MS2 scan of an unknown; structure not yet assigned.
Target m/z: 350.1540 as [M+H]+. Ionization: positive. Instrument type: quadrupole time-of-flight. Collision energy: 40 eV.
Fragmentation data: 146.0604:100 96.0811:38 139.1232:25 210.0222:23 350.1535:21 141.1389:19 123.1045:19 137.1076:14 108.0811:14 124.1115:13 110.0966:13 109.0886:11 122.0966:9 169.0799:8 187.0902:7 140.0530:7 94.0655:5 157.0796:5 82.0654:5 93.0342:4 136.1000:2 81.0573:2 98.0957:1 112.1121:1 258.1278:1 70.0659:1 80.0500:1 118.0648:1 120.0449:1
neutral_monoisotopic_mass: 349.1460
Which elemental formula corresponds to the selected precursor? C17H24N3O3S+
Annotate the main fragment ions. 210.0222 C9H8NO3S+; 146.0604 C9H8NO+; 141.1389 C8H17N2+; 139.1232 C8H15N2+; 137.1076 C8H13N2+; 123.1045 C8H13N+; 108.0811 C7H10N+; 96.0811 C6H10N+
Which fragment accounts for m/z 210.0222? C9H8NO3S+
To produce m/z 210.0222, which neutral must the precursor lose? C8H16N2
Proposed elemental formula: C17H23N3O3S
Total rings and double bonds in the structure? 8
Anyone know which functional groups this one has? tertiary amine, sulfonamide, benzene ring, piperidine, pyrrolidine
Annotation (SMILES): CN1CCC2CCN(S(=O)(=O)CCc3noc4ccccc34)C2C1
Name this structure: 3-[2-({6-methyl-octahydro-1H-pyrrolo[2,3-c]pyridin-1-yl}sulfonyl)ethyl]-1,2-benzoxazole
